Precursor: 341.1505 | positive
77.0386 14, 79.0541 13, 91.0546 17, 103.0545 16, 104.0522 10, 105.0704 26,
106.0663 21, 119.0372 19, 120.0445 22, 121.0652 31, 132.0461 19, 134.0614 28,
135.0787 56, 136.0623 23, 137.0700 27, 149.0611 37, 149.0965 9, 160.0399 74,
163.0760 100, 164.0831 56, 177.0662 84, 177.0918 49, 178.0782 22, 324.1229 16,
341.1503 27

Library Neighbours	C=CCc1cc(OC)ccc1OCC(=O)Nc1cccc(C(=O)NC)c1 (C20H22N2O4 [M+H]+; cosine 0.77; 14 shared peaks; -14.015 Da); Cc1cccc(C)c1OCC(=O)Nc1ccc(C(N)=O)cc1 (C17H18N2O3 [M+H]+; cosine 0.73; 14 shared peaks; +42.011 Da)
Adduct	[M+H]+
Neutral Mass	340.1423
Formula	C19H20N2O4
Smiles	C=CCc1cc(OC)ccc1OCC(=O)Nc1ccc(C(N)=O)cc1
Instrument	Bruker timsTOF Pro 2
Collision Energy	20/40/60 eV combined
Ccs	192.6
